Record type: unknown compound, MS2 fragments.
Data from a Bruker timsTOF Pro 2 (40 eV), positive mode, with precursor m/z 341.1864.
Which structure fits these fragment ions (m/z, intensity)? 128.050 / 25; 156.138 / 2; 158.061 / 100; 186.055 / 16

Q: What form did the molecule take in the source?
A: [M+H]+
Q: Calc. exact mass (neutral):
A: 340.1787
Q: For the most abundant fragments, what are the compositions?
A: 186.055 C11H8NO2+; 158.061 C10H8NO+; 128.050 C9H6N+
Q: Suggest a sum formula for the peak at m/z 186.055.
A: C11H8NO2+
Q: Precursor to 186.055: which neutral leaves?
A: C9H17NO
Q: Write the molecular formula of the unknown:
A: C20H24N2O3
Q: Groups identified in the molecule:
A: amide, benzene ring, pyridine, pyrrolidine
Q: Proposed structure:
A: CCOC1CC2(CCN(C(=O)Cn3ccc4ccccc4c3=O)C2)C1
